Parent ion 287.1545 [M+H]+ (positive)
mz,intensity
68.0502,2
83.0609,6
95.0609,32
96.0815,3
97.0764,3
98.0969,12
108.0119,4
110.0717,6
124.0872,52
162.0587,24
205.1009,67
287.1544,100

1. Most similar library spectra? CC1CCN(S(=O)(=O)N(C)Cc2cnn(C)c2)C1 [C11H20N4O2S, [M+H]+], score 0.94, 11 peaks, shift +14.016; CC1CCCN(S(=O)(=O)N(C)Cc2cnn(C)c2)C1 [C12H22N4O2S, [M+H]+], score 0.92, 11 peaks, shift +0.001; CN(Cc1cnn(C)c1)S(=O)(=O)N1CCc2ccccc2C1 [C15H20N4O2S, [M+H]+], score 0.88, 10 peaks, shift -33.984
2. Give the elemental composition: C12H22N4O2S
3. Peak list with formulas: 205.1009 C8H17N2O2S+; 162.0587 C6H12NO2S+; 124.0872 C6H10N3+; 98.0969 C6H12N+; 95.0609 C5H7N2+
4. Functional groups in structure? sulfonamide; pyrazole
5. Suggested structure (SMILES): CN(Cc1cnn(C)c1)S(=O)(=O)N1CCCCCC1
6. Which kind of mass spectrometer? Bruker timsTOF Pro 2
7. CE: stepped 20/40/60 eV
8. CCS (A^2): 169.7
